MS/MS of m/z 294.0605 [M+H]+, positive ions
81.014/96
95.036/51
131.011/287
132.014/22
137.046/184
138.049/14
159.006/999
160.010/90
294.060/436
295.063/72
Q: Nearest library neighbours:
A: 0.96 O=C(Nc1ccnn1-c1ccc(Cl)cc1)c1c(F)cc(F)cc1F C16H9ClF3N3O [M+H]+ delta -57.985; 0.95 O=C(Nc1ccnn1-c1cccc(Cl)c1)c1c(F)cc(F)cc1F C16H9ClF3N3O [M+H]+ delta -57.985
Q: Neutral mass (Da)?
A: 293.0524
Q: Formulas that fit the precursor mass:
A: C12H6F3N5O (+2.7 ppm), C11H17Cl2N3S (+4.1 ppm), C15H5F2N5 (+6.6 ppm); 51 CHNOPSFCl formulas within 10 ppm
Q: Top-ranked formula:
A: C12H6F3N5O
Q: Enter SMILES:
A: O=C(Nc1ccnc2ncnn12)c1c(F)cc(F)cc1F
Q: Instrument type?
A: Bruker timsTOF Pro 2
Q: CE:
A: 20/40/60 eV combined
Q: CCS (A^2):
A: 158.4
